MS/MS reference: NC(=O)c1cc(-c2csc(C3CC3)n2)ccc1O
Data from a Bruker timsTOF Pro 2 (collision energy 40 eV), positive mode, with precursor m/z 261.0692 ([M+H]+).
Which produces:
S (30-100%): m/z 121.012 / 188.053 [C11H10NS+] / 216.048 [C12H10NOS+]
M (5-30%): m/z 77.039 [C6H5+] / 148.022 [C8H6NS+] / 149.006 / 155.073 / 173.029 [C10H7NS+] / 187.045 [C11H9NS+] / 190.052 / 244.043 [C13H10NO2S+]
W (0-5%): m/z 154.066
Ion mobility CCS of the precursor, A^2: 161.5
